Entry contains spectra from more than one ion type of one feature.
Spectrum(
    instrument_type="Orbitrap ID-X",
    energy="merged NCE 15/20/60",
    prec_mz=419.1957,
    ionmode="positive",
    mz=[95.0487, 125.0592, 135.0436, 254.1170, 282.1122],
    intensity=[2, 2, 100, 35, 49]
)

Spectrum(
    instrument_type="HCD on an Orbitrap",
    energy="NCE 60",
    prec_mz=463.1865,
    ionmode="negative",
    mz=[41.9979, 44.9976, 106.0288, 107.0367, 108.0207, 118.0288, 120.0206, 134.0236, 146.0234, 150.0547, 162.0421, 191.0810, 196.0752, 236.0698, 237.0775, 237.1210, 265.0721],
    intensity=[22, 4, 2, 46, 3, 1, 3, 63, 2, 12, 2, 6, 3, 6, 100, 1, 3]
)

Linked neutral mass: 418.1884 from 419.1957 as [M+H]+, 418.1883 from 463.1865 as [M+HCOO]-
{"formula": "C25H26N2O4", "fragments": "from the [M+HCOO]- precursor, 236.0698 C15H10NO2-, 150.0547 C8H8NO2-, 134.0236 C7H4NO2-, 107.0367 C6H5NO-, 41.9979 CNO-", "smiles": "c1ccccc1CC(NC(=O)c1ccc(OC)cc1)C(=O)Nc1ccc(OCC)cc1"}
